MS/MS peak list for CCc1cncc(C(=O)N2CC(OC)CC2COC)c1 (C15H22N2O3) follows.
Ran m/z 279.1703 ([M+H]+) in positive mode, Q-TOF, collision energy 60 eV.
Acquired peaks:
>30%: 77.040 79.055 93.058 106.066 107.074
5-30%: 78.035 80.051 92.051 134.061 136.077
<5%: 91.055 104.050 121.053 175.087
